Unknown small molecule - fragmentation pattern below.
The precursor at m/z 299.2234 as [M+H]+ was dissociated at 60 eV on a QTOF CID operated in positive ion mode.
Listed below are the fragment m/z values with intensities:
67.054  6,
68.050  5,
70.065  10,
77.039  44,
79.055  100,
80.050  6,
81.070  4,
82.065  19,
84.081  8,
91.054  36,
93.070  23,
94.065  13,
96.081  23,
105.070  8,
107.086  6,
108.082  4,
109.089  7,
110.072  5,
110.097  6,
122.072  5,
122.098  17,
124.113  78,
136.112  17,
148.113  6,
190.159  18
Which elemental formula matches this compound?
C18H26N4
Proposed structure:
CN(c1cccnn1)C1CCN(CC2CC3C=CC2C3)CC1
